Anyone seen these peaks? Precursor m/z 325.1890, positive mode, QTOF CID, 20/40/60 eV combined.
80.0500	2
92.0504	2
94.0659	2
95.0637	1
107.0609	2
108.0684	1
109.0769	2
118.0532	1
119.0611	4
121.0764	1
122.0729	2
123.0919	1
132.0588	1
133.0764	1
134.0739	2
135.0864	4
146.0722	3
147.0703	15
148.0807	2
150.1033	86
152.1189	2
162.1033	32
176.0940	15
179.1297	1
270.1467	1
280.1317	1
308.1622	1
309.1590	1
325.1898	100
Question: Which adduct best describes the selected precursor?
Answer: [M+H]+
Question: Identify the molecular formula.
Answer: C16H20N8
Question: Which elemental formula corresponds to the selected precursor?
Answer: C16H21N8+
Question: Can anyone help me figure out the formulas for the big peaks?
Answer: 176.0940 C8H10N5+, 162.1033 C9H12N3+, 150.1033 C8H12N3+, 119.0611 C7H7N2+
Question: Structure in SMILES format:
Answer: Cc1nc(N2CCc3ncnc(N(C)C)c3C2)c2cnn(C)c2n1
